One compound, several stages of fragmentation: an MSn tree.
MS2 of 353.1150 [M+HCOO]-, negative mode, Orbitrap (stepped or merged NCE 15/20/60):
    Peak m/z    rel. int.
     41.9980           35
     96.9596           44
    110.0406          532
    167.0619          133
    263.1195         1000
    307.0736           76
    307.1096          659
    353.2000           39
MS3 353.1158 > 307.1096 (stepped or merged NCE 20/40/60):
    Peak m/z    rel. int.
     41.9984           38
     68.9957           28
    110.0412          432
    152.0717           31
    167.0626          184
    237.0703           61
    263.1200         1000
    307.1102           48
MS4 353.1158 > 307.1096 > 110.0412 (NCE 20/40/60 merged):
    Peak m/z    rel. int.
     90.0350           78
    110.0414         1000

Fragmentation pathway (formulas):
C16H18FN2O6- -(CH2O2)-> C15H16FN2O4- -(C9H11NO4)-> C6H5FN-
1. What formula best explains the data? C15H17FN2O4
2. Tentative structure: O=C(CN1CCCCCC1=O)Nc1ccc(F)c(C(=O)O)c1
